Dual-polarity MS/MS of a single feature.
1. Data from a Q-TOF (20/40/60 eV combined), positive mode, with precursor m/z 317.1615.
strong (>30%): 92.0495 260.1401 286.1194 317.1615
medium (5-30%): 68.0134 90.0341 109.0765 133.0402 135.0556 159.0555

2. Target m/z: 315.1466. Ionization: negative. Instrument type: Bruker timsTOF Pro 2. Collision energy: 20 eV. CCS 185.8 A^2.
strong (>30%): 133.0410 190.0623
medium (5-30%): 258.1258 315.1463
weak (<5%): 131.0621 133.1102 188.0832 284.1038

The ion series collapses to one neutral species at 316.1542 from 317.1615 as [M+H]+, 316.1539 from 315.1466 as [M-H]-.
Question: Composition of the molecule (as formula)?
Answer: C16H20N4O3
Question: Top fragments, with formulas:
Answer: from the [M-H]- precursor, 258.1258 C14H16N3O2-, 190.0623 C9H8N3O2-, 133.0410 C7H5N2O-, 131.0621 C8H7N2-
Question: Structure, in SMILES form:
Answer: c1cc(NC(=O)NC)cc(NC(=O)c2cc(C(C)CC)no2)c1
